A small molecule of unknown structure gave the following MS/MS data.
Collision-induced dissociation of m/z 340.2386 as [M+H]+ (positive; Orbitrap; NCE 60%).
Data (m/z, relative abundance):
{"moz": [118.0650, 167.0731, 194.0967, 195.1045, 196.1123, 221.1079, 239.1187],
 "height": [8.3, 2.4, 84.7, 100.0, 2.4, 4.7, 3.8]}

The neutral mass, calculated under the [M+H]+ assumption, is 340.2386 - 1.0073 = 339.2313 Da.
9 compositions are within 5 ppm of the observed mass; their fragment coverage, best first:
C21H29N3O +0.8 ppm, 98%
C11H27F2N9O +1.9 ppm, 42%
C18H30FN3O2 -2.6 ppm, 4%
C21H29N3O explains the most fragment signal, so it is taken as the formula (+0.8 ppm, 9 rings plus double bonds).
Fragment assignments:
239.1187 C15H15N2O+, loss of C6H15N
221.1079 C15H13N2+, loss of C6H17NO
195.1045 C14H13N+, loss of C7H17N2O
194.0967 C14H12N+, loss of C7H18N2O
118.0650 C8H8N+, loss of C13H22N2O
Fragment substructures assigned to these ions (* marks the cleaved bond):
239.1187 *CCC(C(N)=O)(c1ccccc1)c1ccccn1
195.1045 *CCC(*)(c1ccccc1)c1ccccn1
194.0967 *CCC(*)(c1ccccc1)c1ccccn1
Assigned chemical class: Organoheterocyclic compounds > Pyridines and derivatives > Pheniramines
The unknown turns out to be disopyramide; its formula is C21H29N3O and its SMILES is CC(C)N(CCC(C(N)=O)(c1ccccc1)c1ccccn1)C(C)C.
Stereoisomers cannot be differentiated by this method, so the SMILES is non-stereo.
